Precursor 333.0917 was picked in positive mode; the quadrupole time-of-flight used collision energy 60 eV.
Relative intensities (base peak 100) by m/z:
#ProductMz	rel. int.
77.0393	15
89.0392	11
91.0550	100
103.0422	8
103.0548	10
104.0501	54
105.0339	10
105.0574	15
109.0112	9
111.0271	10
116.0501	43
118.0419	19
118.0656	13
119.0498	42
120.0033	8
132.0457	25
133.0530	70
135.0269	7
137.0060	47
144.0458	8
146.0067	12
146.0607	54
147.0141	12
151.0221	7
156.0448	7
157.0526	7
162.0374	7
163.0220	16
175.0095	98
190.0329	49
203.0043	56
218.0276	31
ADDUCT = [M+H]+
FORMULA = C16H16N2O4S
GROUPS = carboxylic acid, amide, methoxy, benzene ring, pyrrolidine, thiazole
SMILES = COc1ccccc1-c1nc(C(=O)N2CCC(C(=O)O)C2)cs1
